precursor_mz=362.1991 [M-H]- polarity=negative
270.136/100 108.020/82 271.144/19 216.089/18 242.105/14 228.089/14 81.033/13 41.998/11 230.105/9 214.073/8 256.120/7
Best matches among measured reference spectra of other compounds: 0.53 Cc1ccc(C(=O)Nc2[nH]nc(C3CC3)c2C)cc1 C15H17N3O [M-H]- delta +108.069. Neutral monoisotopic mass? 363.2059. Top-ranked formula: C21H25N5O. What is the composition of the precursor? C21H24N5O-. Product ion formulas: 271.144 C14H17N5O-; 270.136 C14H16N5O-; 108.020 C4H2N3O-. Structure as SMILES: Cn1cc(C(=O)Nc2cnn(Cc3ccccc3)c2)c(C2CCCCC2)n1. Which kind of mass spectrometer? Orbitrap ID-X. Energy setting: 60% (normalized).
